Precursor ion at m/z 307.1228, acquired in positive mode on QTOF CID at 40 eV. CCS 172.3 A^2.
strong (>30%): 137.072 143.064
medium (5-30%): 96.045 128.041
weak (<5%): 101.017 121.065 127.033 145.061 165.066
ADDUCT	[M+H]+
NEUTRAL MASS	306.1150
PRECURSOR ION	C14H19N4O2S+
FORMULA	C14H18N4O2S
RDBE	8
GROUPS	amide, thiazole, pyrimidine
SMILES	n1c(C(C)C)csc1NC(=O)Cc1c(C)nc(C)[nH]c1=O
